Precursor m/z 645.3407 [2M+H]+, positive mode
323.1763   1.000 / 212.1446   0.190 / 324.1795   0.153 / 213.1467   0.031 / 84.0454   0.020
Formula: C20H22N2O2
Fragments: 323.1763 C20H23N2O2+; 212.1446 C15H18N+
Rdbe: 11
Smiles: O=C1CCC(C(=O)N2CCC(c3cccc4ccccc34)CC2)N1
Instrument: Bruker timsTOF Pro 2
Collision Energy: 40 eV
Ccs: 250.6
